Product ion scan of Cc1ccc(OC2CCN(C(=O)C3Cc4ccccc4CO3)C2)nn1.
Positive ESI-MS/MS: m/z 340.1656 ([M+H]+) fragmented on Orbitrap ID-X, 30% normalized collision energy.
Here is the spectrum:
**Large (over 30%)** 70.065 [C4H8N+]
**Medium (5 to 30%)** 105.070 [C8H9+]	111.055 [C5H7N2O+]	133.065 [C9H9O+]	163.087 [C9H11N2O+]	230.118 [C14H16NO2+]
